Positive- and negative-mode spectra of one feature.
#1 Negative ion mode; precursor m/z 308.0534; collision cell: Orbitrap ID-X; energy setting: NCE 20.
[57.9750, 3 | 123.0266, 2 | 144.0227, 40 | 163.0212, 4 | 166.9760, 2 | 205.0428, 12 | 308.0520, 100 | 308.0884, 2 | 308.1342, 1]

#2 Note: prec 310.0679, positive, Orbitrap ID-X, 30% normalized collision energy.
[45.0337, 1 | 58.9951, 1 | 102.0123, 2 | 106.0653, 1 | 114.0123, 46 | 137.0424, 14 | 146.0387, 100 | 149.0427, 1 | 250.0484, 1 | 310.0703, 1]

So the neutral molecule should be 309.0607 from 308.0534 as [M-H]-; 309.0606 from 310.0679 as [M+H]+.
Formula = C13H15N3O2S2
Fragments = from the [M-H]- precursor, 57.9750 CNS-
Smiles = n1nc(NC(=O)CSc2ccc(C)cc2)sc1COC
Name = N-(5-Methoxymethyl-[1,3,4]thiadiazol-2-yl)-2-p-tolylsulfanyl-acetamide
